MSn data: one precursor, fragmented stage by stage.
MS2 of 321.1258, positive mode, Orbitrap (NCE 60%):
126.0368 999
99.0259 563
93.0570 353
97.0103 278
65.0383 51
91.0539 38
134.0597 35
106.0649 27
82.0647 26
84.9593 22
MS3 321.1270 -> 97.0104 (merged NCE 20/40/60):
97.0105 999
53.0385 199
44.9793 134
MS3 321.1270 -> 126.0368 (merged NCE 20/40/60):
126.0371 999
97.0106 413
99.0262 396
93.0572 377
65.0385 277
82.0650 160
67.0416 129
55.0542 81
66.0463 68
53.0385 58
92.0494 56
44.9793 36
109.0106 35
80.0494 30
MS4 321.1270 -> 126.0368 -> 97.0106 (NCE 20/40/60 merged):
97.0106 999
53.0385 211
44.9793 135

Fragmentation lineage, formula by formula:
C16H21N2O3S+ -(C11H16N2O3)-> C5H5S+
C16H21N2O3S+ -(C10H13NO3)-> C6H8NS+ -(CH3N)-> C5H5S+
Note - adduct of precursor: [M+H]+
Assigned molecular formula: C16H20N2O3S
Proposed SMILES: Cc1ccccc1NC(=O)NCC(OCCO)c1cccs1
